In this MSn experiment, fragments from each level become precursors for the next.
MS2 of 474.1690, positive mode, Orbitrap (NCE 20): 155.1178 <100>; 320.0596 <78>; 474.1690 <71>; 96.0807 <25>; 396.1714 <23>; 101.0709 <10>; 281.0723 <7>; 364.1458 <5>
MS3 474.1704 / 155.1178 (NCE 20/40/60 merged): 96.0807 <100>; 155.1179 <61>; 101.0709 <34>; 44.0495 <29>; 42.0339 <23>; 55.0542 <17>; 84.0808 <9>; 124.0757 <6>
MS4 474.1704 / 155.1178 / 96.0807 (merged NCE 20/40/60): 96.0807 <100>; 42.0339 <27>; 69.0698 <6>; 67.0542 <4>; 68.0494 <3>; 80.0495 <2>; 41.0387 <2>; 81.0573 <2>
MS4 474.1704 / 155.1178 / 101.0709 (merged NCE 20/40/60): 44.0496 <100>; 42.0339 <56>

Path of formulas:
C23H26ClFN5O3+, minus C15H11ClFN3O2 gives C8H15N2O+, minus C2H5NO gives C6H10N+
C23H26ClFN5O3+, minus C15H11ClFN3O2 gives C8H15N2O+, minus C4H6 gives C4H9N2O+
Question: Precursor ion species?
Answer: [M+H]+
Question: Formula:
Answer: C23H25ClFN5O3
Question: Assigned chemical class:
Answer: Amino acids, peptides, and analogues
Question: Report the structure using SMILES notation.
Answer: CNC(=O)CN1CCC(Oc2cc3c(Nc4cccc(Cl)c4F)ncnc3cc2OC)CC1
Question: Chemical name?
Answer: Sapitinib
